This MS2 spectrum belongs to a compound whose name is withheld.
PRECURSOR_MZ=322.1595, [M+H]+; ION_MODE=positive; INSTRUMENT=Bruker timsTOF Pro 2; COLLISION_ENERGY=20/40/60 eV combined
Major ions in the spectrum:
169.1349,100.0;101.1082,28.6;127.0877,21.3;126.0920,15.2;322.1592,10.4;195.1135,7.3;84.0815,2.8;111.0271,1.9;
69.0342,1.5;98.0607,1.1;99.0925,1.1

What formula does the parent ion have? C16H24N3O2S+. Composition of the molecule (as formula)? C16H23N3O2S. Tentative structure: O=C(NCCc1ccsc1)N1CCCN(C(=O)C2CC2)CC1.
